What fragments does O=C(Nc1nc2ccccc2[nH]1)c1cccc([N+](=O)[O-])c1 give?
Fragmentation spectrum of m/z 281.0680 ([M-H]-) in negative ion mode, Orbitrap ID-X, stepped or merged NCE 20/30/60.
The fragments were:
281.0671 999
158.0358 984
45.9930 64
